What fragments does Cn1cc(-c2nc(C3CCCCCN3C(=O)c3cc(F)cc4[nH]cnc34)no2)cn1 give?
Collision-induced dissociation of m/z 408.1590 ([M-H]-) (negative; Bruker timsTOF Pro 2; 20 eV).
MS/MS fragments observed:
STRONG [above 30% of base peak]: m/z 408.157 [C20H19FN7O2-]; 149.047 [C6H5N4O-]
MEDIUM [5-30%]: m/z 286.075 [C13H9FN5O2-]; 283.100
WEAK [below 5%]: m/z 390.144; 273.117; 178.041
CCS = 212.7
